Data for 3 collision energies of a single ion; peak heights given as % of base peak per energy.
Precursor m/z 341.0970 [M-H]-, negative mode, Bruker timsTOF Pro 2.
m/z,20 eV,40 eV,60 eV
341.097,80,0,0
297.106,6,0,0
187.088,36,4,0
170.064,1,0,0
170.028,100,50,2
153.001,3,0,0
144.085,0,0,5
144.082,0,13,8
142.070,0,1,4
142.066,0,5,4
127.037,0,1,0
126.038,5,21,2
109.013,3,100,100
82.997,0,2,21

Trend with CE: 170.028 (C7H8NO2S-) dominant early, 109.013 (C6H5S-) dominant late.
Question: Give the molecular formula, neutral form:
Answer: C18H18N2O3S
Question: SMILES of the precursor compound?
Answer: Cc1cccc2c(CC(=O)NC(CC(=O)O)c3cccs3)c[nH]c12
